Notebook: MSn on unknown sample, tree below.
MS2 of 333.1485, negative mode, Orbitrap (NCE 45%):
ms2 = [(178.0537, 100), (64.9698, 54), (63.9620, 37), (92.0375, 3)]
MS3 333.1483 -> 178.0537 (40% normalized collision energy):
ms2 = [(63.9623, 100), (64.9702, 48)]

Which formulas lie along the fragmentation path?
C14H25N2O5S- -(C8H13NO2)-> C6H12NO3S-
1. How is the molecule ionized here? [M-H]-
2. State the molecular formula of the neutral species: C14H26N2O5S
3. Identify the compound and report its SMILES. CC1(C)CCN(S(=O)(=O)N2CCOC(C)(C)C2)C(C(=O)O)C1
